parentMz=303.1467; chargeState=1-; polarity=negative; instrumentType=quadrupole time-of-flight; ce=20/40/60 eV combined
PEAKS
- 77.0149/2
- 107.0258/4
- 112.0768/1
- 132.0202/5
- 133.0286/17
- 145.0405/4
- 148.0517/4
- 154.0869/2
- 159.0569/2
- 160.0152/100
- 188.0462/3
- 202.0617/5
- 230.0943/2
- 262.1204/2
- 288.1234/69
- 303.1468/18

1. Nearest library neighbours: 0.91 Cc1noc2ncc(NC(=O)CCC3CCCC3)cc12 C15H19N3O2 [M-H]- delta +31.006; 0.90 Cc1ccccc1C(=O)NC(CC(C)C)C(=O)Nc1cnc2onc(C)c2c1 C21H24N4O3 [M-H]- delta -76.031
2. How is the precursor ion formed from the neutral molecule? [M-H]-
3. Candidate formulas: C15H20N4O3 (+1.4 ppm), C14H24O7 (+5.8 ppm), C13H17FN8 (-6.7 ppm); 20 CHNOPSFCl formulas within 10 ppm
4. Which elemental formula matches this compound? C15H20N4O3
5. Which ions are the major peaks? 288.1234 C14H16N4O3-, 202.0617 C10H8N3O2-, 160.0152 C7H2N3O2-, 148.0517 C7H6N3O-, 132.0202 C6H2N3O-
6. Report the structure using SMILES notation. C(CCC(=O)NC(C)C)C(=O)Nc1cnc2onc(C)c2c1
